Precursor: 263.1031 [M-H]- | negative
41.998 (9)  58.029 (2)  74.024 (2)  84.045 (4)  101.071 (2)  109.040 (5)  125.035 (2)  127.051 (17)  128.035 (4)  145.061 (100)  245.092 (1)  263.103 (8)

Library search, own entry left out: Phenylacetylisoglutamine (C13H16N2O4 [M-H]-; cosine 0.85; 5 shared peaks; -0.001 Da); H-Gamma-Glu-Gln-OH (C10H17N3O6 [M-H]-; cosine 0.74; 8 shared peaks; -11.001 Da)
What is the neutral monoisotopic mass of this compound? 264.1110
Candidate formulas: C8H17ClN6O2 (+0.9 ppm), C11H18F2N2OS (-1.6 ppm), C13H16N2O4 (-2.4 ppm), C8H16F4N2O3 (+2.5 ppm), C12H19F2O2P (+4.9 ppm); 9 CHNOPSFCl formulas within 5 ppm
State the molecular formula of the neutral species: C13H16N2O4
Precursor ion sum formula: C13H15N2O4-
Major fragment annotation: 145.061 C5H9N2O3-; 127.051 C5H7N2O2-; 41.998 CNO-
Hydrogen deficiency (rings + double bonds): 7
Classification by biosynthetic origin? Amino acids and Peptides > Small peptides
SMILES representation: NC(=O)CCC(NC(=O)Cc1ccccc1)C(=O)O
Substance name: Phenylacetylglutamine
MS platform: Orbitrap ID-X
CE: stepped or merged NCE 20/30/60
